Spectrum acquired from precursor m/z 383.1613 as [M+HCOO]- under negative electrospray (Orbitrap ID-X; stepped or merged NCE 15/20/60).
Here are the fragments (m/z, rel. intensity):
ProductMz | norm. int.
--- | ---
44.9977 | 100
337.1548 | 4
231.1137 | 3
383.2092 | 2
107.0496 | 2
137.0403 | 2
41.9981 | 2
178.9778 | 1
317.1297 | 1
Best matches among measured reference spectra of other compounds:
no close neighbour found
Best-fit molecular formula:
C20H22N2O3
Main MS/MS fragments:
337.1548 C20H21N2O3-
Substructure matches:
amide; lactam; benzene ring
Structural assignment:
Cc1ccc(Oc2ccccc2CNC(=O)C2CCNC(=O)C2)cc1
